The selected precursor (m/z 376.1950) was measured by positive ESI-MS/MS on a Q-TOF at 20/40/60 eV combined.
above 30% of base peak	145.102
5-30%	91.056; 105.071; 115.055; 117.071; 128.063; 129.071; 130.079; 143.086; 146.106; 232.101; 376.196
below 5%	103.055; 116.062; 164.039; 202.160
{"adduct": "[M+H]+", "formula": "C21H29NO3S", "smiles": "Cc1ccccc1C1CC(N(C(=O)CS(=O)(=O)C2CCCC2)C2CC2)C1", "name": "2-(cyclopentanesulfonyl)-N-cyclopropyl-N-[3-(2-methylphenyl)cyclobutyl]acetamide"}
